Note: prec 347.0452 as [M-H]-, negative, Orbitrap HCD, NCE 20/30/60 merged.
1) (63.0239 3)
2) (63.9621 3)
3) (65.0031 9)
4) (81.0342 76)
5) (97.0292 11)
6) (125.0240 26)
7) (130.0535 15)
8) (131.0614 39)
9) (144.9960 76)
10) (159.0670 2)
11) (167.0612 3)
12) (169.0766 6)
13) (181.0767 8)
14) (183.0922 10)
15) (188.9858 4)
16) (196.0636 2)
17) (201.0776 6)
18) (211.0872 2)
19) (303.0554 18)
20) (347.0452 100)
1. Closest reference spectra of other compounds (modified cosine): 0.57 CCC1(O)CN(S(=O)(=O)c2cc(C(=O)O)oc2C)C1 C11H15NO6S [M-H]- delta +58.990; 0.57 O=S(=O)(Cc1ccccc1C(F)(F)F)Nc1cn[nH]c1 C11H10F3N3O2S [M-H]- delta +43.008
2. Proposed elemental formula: C14H12N4O5S
3. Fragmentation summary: 303.0554 C13H11N4O3S-; 188.9858 C6H5O5S-; 144.9960 C5H5O3S-; 125.0240 C6H5O3-; 97.0292 C5H5O2-; 81.0342 C5H5O-; 65.0031 C4HO-; 63.0239 C5H3-
4. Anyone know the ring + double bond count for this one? 11
5. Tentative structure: c1(C(=O)O)cc(S(=O)(=O)Nc2ccccc2-n2ccnn2)c(C)o1
